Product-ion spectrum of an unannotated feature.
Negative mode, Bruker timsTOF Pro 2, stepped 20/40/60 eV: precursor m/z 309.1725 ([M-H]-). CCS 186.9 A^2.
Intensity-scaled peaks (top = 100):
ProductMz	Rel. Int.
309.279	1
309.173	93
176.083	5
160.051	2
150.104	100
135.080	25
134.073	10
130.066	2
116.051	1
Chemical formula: C18H22N4O. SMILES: c12ccccc1CN(C(=O)Nc1cnc(C(C)(C)C)nc1)CC2. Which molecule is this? N-(2-tert-butylpyrimidin-5-yl)-1,2,3,4-tetrahydroisoquinoline-2-carboxamide.
